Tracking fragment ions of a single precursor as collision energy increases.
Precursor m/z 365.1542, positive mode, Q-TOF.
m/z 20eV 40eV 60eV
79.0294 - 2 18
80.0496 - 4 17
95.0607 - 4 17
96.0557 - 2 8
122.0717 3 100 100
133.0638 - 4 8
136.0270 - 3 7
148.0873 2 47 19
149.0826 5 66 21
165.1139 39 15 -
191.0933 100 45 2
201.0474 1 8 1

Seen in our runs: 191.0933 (C9H11N4O+) tops the low-energy scan, 122.0717 (C6H8N3+) tops the high-energy scan.
Question: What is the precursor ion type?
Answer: [M+H]+
Question: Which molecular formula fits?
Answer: C16H18F2N6O2
Question: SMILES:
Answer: O=C(Nc1cccnc1OCC(F)F)N1CCN(c2ncccn2)CC1
